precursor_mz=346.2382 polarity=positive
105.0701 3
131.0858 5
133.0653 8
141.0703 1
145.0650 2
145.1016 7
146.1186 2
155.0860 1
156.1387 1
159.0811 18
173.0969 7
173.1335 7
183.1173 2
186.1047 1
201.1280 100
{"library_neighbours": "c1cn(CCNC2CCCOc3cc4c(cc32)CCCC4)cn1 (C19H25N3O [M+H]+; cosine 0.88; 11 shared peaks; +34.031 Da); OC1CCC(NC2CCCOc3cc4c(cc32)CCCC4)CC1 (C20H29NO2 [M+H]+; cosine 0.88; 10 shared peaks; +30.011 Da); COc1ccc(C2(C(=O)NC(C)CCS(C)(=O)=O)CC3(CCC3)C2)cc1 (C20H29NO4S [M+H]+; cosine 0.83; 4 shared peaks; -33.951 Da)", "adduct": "[M+H]+", "formula": "C21H31NO3", "precursor_ion": "C21H32NO3+", "fragments": "201.1280 C14H17O+; 159.0811 C11H11O+; 133.0653 C9H9O+", "smiles": "OCC(CNC1CCCOc2cc3c(cc21)CCCC3)C1CCOC1", "instrument": "Bruker timsTOF Pro 2", "collision_energy": "40 eV", "ccs": "186.0"}
